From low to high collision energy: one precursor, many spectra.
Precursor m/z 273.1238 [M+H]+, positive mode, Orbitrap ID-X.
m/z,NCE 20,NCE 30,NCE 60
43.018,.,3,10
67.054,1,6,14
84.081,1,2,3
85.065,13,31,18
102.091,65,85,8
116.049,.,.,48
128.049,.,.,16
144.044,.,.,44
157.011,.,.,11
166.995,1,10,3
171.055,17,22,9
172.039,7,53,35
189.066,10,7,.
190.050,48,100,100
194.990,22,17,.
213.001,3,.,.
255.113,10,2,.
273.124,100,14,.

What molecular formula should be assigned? C15H16N2O3. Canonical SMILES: O=C(NCC1CCCO1)c1c[nH]c2ccccc2c1=O.
